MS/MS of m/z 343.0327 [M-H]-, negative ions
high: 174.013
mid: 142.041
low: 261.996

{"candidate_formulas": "C15H12N4O2S2 (-0.6 ppm), C14H12Cl2F2N4 (-2.1 ppm), C15H12F3O4P (-7.4 ppm), C11H9F5N2O5 (-9.3 ppm); 133 CHNOPSFCl formulas within 10 ppm", "formula": "C15H12N4O2S2", "fragments": "174.013 C8H4N3S-", "smiles": "O=C(CSc1nnc2sc3ccccc3n12)NCc1ccco1", "instrument": "Bruker timsTOF Pro 2", "collision_energy": "40 eV", "ccs": "196.0"}
